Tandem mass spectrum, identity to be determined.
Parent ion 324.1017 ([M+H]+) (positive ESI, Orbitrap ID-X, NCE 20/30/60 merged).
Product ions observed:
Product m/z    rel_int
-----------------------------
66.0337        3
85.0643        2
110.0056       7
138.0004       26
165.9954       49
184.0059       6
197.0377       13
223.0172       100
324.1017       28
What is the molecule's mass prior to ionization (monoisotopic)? 323.0940. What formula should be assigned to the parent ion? C14H18N3O4S+. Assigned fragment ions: 223.0172 C9H7N2O3S+; 197.0377 C8H9N2O2S+; 165.9954 C7H4NO2S+. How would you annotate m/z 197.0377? C8H9N2O2S+. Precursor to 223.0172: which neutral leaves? C5H11NO. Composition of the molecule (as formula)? C14H17N3O4S. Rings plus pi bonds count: 8. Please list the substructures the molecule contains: amide; thiophene; pyrimidine. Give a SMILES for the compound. Cn1c(=O)c2cc(C(=O)NCC3CCCO3)sc2n(C)c1=O.
